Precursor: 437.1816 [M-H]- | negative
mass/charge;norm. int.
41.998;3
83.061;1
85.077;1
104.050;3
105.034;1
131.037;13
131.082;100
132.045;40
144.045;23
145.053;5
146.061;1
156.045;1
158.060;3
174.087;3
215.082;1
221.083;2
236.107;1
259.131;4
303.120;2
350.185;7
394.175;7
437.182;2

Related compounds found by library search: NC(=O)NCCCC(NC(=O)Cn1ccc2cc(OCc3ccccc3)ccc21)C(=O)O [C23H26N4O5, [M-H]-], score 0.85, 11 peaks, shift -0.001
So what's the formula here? C23H26N4O5
MS2 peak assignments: 394.175 C22H24N3O4-; 350.185 C21H24N3O2-; 144.045 C9H6NO-; 132.045 C8H6NO-; 131.082 C5H11N2O2-; 41.998 CNO-
Which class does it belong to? Amino acids, peptides, and analogues
Structure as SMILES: NC(=O)NCCCC(NC(=O)Cn1ccc2ccc(OCc3ccccc3)cc21)C(=O)O
What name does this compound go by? EiM08-12174
MS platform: Orbitrap ID-X, MSn scans merged into one pseudo-MS2
Which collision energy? stepped or merged NCE 20/30/40/60
